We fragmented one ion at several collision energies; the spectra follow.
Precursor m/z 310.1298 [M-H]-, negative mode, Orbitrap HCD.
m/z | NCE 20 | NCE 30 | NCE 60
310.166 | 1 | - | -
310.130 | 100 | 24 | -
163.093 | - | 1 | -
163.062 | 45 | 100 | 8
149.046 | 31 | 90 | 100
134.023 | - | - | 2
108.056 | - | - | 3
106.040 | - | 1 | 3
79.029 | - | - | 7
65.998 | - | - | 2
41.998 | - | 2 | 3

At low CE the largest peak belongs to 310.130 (C16H16N5O2-); by high CE, 149.046 (C6H5N4O-) is largest.
Q: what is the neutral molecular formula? C16H17N5O2
What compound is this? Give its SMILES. C(C(=O)Nc1ccc(C)c(C)c1)n1cnc2c(cnn2C)c1=O
